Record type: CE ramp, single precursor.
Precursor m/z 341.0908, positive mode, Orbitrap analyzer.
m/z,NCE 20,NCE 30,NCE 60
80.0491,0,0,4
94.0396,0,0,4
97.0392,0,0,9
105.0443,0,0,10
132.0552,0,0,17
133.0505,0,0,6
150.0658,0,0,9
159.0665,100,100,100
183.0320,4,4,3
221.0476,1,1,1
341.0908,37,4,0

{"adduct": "[M+H]+", "fragments": "159.0665 C8H7N4+; 132.0552 C7H6N3+; 105.0443 C6H5N2+", "formula": "C16H13ClN6O", "smiles": "c1(Cl)ccc2oc(N(C)C3CN(c4nccnc4C#N)C3)nc2c1"}
